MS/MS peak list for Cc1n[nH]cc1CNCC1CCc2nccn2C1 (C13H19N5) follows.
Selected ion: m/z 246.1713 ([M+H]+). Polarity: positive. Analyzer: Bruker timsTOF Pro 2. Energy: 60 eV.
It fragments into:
# m/z, Rel. Int.
66.0339, 6
68.0495, 10
81.0457, 6
82.0542, 3
95.0606, 100
107.0608, 4
119.0611, 3
121.0764, 22
123.0943, 3
